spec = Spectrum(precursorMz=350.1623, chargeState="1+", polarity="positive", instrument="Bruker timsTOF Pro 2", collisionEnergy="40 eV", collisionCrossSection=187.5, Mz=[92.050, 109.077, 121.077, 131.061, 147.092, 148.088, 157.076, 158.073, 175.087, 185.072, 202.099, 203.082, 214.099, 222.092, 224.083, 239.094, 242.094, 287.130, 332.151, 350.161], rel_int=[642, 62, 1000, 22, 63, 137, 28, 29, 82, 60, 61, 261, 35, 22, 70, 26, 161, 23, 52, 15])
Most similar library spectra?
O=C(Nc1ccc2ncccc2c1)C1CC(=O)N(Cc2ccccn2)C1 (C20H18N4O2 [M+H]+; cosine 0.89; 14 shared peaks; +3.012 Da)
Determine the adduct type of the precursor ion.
[M+H]+
Proposed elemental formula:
C19H19N5O2
In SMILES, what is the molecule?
Cc1n[nH]c2cc(NC(=O)C3CC(=O)N(Cc4ccccn4)C3)ccc12
